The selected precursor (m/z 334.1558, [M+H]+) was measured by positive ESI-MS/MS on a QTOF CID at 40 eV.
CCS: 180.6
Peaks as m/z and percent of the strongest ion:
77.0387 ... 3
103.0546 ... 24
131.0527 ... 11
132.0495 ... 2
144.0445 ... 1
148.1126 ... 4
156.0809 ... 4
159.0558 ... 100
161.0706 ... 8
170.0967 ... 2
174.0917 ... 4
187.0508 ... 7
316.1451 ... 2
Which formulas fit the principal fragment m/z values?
187.0508 C10H7N2O2+; 174.0917 C11H12NO+; 161.0706 C9H9N2O+; 159.0558 C9H7N2O+; 156.0809 C11H10N+; 148.1126 C10H14N+; 103.0546 C8H7+
Composition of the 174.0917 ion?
C11H12NO+
Give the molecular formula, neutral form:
C20H19N3O2
Translate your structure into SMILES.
O=C(Cc1n[nH]c(=O)c2ccccc12)Nc1cccc2c1CCCC2
